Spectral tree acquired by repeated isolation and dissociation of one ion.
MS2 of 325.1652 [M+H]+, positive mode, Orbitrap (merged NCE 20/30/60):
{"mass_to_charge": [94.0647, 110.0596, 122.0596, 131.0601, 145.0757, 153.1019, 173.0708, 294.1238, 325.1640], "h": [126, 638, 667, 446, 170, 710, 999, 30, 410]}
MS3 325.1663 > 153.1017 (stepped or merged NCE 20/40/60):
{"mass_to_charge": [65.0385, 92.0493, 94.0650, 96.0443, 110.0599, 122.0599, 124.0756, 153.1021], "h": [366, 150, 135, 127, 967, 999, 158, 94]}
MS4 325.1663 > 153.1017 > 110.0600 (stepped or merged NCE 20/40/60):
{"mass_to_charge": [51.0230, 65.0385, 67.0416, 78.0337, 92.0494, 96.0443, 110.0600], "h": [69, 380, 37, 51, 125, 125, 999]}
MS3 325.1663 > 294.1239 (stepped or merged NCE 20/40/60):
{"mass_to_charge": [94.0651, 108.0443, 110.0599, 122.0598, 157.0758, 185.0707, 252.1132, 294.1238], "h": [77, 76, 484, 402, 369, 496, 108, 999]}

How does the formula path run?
C18H21N4O2+ -(C10H8N2O)-> C8H13N2O+ -(C2H5N)-> C6H8NO+
C18H21N4O2+ -(CH5N)-> C17H16N3O2+
- Write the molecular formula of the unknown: C18H20N4O2
- Substance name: 3-(1H-1,3-BENZODIAZOL-2-YL)-N-[(2-METHOXYPYRIDIN-3-YL)METHYL]-N-METHYLPROPANAMIDE
- Putative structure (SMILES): COc1ncccc1CN(C)C(=O)CCc1nc2ccccc2[nH]1
